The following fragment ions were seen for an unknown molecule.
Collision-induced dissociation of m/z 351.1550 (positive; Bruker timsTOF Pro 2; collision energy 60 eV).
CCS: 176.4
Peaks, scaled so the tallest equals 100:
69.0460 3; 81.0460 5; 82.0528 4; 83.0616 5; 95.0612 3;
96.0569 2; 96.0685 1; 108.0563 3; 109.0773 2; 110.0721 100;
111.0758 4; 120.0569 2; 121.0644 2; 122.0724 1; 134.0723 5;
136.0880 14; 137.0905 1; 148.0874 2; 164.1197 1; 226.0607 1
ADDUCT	[M+H]+
FORMULA	C16H17F3N6
RDBE	10
SMILES	c1cc(C(F)(F)F)nc(NC2CCN(c3nccn3C)CC2)c1C#N
NAME	2-{[1-(1-methyl-1H-imidazol-2-yl)piperidin-4-yl]amino}-6-(trifluoromethyl)pyridine-3-carbonitrile
